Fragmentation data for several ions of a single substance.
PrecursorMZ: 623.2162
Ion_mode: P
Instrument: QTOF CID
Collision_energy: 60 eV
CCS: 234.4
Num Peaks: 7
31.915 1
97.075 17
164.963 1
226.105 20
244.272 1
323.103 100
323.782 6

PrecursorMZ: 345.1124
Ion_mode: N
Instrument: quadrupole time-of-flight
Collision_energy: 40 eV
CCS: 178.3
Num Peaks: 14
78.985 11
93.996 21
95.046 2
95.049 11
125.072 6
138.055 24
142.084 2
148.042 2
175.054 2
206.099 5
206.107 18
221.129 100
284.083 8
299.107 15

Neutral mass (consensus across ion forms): 300.1135 from 623.2162 as [2M+Na]+, 300.1142 from 345.1124 as [M+HCOO]-
Question: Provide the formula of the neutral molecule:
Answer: C13H20N2O4S
Question: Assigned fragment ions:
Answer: from the [M+HCOO]- precursor, 299.107 C13H19N2O4S-; 221.129 C12H17N2O2-; 206.107 C11H14N2O2-; 138.055 C7H8NO2-; 93.996 CH4NO2S-
Question: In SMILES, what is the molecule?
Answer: Cc1coc(C)c1C(=O)NCC1CCN(S(C)(=O)=O)C1
